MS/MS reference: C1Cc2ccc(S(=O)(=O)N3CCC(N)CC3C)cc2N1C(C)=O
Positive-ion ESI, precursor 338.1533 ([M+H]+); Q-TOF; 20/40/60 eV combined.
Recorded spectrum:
peak_mz & abundance \\
91.055 & 8 \\
96.081 & 2 \\
117.058 & 10 \\
118.066 & 86 \\
160.077 & 100 \\
178.087 & 4 \\
224.039 & 21 \\
253.065 & 34 \\
267.081 & 15 \\
321.127 & 93 \\
338.154 & 42 \\
Collision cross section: 178.5
